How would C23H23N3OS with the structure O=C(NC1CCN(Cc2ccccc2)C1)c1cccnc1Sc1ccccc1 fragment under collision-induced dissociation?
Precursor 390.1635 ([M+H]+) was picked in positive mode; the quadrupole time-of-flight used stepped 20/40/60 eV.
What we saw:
# high (over 30%)
91.0548 [C7H7+] / 214.0325 [C12H8NOS+] / 390.1643 [C23H24N3OS+]
# mid (5 to 30%)
186.0377 [C11H8NS+]
# low (up to 5%)
65.0390 [C5H5+] / 115.0548 [C9H7+] / 160.1124 [C11H14N+] / 182.0602 / 187.0217 / 216.0324
CCS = 195.7
